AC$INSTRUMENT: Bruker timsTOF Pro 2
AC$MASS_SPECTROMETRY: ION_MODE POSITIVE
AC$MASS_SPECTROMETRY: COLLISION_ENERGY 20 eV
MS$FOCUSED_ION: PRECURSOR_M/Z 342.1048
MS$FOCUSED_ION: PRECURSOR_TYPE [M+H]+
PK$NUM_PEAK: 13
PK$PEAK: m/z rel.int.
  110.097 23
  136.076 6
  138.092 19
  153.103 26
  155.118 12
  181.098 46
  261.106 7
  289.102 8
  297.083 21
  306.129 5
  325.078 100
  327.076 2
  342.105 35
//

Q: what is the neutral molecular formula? C15H20ClN3O2S. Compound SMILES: NC(=O)C12CCCC1CN(C(=O)NCCc1ccc(Cl)s1)C2.
